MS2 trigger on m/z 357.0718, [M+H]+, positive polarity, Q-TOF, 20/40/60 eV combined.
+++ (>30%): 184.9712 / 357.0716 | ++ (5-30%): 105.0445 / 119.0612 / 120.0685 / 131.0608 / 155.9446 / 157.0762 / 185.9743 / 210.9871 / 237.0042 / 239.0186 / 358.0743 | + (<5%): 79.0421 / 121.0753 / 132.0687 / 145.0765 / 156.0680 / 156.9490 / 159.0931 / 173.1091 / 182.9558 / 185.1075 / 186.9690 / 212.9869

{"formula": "C17H17BrN4", "smiles": "c1cnc(N2CCC(c3c[nH]c4ncccc34)CC2)c(Br)c1"}
